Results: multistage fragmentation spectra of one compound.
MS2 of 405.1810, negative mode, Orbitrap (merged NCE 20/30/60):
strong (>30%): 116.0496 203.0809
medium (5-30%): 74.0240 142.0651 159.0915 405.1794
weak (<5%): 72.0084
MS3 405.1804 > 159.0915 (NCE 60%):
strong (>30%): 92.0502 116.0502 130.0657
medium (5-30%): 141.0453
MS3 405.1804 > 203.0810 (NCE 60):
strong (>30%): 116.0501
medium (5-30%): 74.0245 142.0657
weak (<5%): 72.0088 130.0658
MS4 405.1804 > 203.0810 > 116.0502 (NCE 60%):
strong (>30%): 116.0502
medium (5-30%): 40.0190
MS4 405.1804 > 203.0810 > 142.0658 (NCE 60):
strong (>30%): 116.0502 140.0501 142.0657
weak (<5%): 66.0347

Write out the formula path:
C24H25N2O4- -(C14H14O4)-> C10H11N2-
C24H25N2O4- -(C13H14O2)-> C11H11N2O2- -(C3H5NO2)-> C8H6N-
C24H25N2O4- -(C13H14O2)-> C11H11N2O2- -(CH3NO2)-> C10H8N-
1. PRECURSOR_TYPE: [M-H]-
2. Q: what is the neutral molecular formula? C24H26N2O4
3. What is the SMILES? CC1(C)CCc2cc(CC(=O)NC(Cc3c[nH]c4ccccc34)C(=O)O)ccc2O1
